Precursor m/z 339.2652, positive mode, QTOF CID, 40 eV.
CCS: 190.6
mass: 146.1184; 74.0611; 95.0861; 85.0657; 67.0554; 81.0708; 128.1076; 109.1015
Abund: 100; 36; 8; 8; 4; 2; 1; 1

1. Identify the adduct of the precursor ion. [M+H]+
2. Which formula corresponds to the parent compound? C19H34N2O3
3. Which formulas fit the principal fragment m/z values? 146.1184 C7H16NO2+; 95.0861 C7H11+; 74.0611 C3H8NO+
4. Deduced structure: O=C(NC1CCC2(CCCCC2)CC1)N(CCO)C1CCOCC1
